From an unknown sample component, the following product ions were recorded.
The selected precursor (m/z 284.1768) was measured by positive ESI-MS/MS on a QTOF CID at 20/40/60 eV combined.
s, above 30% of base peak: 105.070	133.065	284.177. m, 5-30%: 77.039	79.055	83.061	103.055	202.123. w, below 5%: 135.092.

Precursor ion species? [M+H]+
State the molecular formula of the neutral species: C17H21N3O
Structure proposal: c1(C(=O)N2CCCC2c2ccnn2C)cc(C)cc(C)c1
